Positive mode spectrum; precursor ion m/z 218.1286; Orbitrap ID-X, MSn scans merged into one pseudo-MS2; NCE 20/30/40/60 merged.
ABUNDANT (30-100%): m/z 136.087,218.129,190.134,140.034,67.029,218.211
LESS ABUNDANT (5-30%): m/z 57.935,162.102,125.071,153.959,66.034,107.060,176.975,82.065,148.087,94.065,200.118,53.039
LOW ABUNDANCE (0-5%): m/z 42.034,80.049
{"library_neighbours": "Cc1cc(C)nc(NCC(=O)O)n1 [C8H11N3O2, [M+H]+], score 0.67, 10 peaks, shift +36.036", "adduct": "[M+H-H2O]+", "candidate_formulas": "C12H17N3O2 (-0.8 ppm), C7H18ClN7 (+2.8 ppm)", "formula": "C12H17N3O2", "smiles": "Cc1cc(C)nc(N2CCC(C(=O)O)CC2)n1", "name": "1-(4,6-dimethylpyrimidin-2-yl)piperidine-4-carboxylic acid"}
